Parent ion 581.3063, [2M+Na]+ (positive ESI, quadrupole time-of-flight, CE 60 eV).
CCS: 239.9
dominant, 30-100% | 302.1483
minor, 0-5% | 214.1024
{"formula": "C14H21N3O3"}
